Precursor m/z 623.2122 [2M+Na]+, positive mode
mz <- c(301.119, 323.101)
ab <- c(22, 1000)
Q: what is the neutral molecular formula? C16H16N2O4. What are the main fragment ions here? 323.101 C16H16N2NaO4+. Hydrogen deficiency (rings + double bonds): 10. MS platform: Bruker timsTOF Pro 2. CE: 20/40/60 eV combined. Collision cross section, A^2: 235.4.
